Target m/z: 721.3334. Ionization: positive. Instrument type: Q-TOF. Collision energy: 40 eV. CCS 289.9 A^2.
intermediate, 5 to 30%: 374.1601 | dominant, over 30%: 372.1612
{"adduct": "[2M+Na]+", "formula": "C19H27NO3S"}
